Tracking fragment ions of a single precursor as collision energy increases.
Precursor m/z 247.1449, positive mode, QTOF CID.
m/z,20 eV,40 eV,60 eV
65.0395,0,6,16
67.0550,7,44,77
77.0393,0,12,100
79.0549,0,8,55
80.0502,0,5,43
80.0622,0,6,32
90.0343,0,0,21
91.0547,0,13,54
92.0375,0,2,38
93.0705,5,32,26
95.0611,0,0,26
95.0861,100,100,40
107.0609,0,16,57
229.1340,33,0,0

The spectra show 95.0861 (C7H11+) as the strongest signal at low energy, with 77.0393 (C6H5+) taking its place at high energy.
- Which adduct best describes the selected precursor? [M+H]+
- Candidate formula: C14H18N2O2
- Molecular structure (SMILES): n1c(C)ccc(NC(=O)C2(CC=C)CCC2)c1O
